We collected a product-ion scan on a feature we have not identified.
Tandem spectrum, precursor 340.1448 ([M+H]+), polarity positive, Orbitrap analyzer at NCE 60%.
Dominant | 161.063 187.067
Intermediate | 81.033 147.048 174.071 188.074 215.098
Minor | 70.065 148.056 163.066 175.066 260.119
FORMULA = C19H18FN3O2
SMILES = O=C(NCc1ccco1)C1CCCN1c1ccnc2c(F)cccc12
